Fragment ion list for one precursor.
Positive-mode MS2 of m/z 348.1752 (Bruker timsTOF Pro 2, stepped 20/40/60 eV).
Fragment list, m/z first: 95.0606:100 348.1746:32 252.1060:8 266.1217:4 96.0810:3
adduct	[M+H]+
neutral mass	347.1667
fragments	266.1217 C14H20NO2S+, 252.1060 C13H18NO2S+, 96.0810 C6H10N+, 95.0606 C5H7N2+
formula	C18H25N3O2S
groups	sulfone; secondary amine; benzene ring; pyrazole
smiles	C1(NCc2ccnn2C)CCCCC1S(=O)(=O)c1ccc(C)cc1
